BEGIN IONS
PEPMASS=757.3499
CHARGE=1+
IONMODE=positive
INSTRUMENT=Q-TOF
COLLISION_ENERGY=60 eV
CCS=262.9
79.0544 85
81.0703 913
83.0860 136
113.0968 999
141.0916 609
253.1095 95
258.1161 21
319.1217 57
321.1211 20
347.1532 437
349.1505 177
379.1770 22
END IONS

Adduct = [2M+H]+
Formula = C20H27ClN2O3
Smiles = COCCC1(C(=O)Nc2cc(C(=O)N3CCCCC3)ccc2Cl)CCC1
